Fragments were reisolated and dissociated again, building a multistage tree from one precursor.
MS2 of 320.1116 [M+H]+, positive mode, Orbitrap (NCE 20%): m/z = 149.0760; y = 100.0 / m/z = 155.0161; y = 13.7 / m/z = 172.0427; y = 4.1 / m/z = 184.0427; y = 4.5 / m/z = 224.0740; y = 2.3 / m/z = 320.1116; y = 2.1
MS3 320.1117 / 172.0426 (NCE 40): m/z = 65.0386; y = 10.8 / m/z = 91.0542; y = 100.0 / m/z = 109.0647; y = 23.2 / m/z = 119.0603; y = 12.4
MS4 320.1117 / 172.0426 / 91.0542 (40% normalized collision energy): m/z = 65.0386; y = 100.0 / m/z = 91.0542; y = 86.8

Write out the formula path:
C17H19FNO2S+, minus C10H9F gives C7H10NO2S+, minus H3NO2S gives C7H7+
{"formula": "C17H18FNO2S", "name": "Ro 67-7476", "smiles": "Cc1ccc(S(=O)(=O)N2CCCC2c2ccc(F)cc2)cc1"}
